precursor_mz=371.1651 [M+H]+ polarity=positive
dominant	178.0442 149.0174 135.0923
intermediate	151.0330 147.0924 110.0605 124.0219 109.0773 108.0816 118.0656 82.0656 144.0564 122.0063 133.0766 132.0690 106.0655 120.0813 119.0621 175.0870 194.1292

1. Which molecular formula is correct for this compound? C18H22N6OS
2. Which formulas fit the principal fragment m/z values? 178.0442 C8H8N3S+, 151.0330 C7H7N2S+, 149.0174 C7H5N2S+, 147.0924 C9H11N2+, 135.0923 C8H11N2+
3. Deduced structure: Cc1cc2c(NCC3CC(=O)N(C)C3c3cnn(C)c3C)ncnc2s1
4. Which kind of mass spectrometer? Bruker timsTOF Pro 2
5. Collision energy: 60 eV
6. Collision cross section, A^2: 189.8
